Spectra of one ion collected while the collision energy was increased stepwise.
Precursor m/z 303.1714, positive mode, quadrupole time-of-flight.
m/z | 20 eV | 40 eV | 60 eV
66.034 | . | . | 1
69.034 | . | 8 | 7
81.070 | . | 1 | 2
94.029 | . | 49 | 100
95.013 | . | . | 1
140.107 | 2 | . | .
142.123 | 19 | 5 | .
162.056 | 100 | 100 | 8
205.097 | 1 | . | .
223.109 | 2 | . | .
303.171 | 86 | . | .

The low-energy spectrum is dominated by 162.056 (C9H8NO2+), the high-energy spectrum by 94.029 (C5H4NO+).
Question: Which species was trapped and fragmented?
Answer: [M+H]+
Question: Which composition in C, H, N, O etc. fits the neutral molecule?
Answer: C17H22N2O3
Question: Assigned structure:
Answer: C1CCC2(C1)CN(Cc1nc(-c3ccco3)oc1C)CCO2
